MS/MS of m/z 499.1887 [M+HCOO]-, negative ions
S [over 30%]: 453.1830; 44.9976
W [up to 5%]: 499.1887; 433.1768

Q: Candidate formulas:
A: C19H35ClN2O6S (+0.1 ppm), C12H33Cl2FN10OS (-3.4 ppm), C24H32ClFO5 (-3.8 ppm); 104 CHNOPSFCl formulas within 5 ppm
Q: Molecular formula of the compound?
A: C24H32ClFO5
Q: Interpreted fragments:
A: 453.1830 C24H31ClFO5-
Q: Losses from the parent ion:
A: CH2O2 (formic acid from the adduct) to 453.1830
Q: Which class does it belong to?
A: Lipids and lipid-like molecules > Steroids and steroid derivatives > Pregnane steroids
Q: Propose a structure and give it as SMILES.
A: O=C(CCl)C12OC(C)(C)OC1CC1C3CCC4=CC(=O)CCC4(C)C3(F)C(O)CC12C
Q: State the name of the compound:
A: halcinonide
Q: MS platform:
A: Orbitrap ID-X
Q: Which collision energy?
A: NCE 20%
